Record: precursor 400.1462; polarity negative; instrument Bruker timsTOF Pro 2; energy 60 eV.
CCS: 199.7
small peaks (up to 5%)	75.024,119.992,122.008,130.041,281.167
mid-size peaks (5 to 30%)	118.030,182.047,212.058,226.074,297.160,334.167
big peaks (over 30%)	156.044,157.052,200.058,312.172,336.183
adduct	[M-H]-
neutral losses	O2S (sulfur dioxide) to 336.183
formula	C19H23N5O3S
rdbe	11
smiles	O=C(NC1CCCCC12CCCC2)c1ccc2c(c1)S(=O)(=O)Nc1ncnn1-2
